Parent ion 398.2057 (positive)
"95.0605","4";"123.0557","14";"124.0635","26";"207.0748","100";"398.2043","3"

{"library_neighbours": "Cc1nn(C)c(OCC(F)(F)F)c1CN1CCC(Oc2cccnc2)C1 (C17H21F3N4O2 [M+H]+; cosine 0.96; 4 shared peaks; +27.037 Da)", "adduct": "[M+H]+", "formula": "C20H26F3N3O2", "fragments": "207.0748 C8H10F3N2O+, 124.0635 C6H8N2O+, 123.0557 C6H7N2O+, 95.0605 C5H7N2+", "rdbe": "8", "smiles": "FC(F)(F)COc1c(CN2CCC(OCc3ccccc3)CC2)c(C)nn1C", "instrument": "Bruker timsTOF Pro 2", "collision_energy": "20/40/60 eV combined", "ccs": "192.3"}
